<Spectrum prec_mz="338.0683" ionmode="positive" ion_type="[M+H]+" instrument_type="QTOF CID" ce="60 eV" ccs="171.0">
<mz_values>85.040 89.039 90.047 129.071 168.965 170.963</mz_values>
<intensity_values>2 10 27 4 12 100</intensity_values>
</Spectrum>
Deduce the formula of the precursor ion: C13H15F3NO4S+. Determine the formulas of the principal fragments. 90.047 C7H6+; 89.039 C7H5+. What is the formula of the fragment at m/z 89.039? C7H5+. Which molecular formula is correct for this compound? C13H14F3NO4S. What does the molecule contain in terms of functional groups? carboxylic acid, sulfonamide, benzene ring, trifluoromethyl. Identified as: 3-[4-methyl-3-(trifluoromethyl)benzenesulfonamido]cyclobutane-1-carboxylic acid. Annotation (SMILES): c1(C)ccc(S(=O)(=O)NC2CC(C(=O)O)C2)cc1C(F)(F)F.
